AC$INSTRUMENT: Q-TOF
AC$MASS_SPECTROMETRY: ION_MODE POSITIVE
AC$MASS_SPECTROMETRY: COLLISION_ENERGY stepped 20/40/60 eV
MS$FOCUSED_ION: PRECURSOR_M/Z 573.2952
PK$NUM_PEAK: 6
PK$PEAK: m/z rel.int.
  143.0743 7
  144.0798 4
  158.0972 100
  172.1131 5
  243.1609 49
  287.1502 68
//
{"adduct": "[2M+H]+", "neutral_mass": "286.1430", "fragments": "287.1502 C15H19N4O2+, 243.1609 C14H19N4+, 158.0972 C11H12N+", "formula": "C15H18N4O2", "rdbe": "9", "smiles": "CCN1CCc2c(cccc2-n2nnc(C(=O)O)c2C)C1"}
